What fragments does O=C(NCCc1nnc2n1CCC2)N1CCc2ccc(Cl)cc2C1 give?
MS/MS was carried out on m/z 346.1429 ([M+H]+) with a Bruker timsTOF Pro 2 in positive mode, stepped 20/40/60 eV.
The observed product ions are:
[108.057|24; 123.080|74; 136.088|141 = C7H10N3+; 179.094|999]
Collision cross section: 187.9
